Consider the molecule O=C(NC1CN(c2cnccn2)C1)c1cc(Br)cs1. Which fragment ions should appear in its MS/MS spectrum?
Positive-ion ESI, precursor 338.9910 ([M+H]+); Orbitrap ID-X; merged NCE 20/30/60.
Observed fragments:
81.045 6;
97.040 9;
107.060 21;
108.056 19;
134.071 100;
174.987 21;
188.900 35;
338.991 79
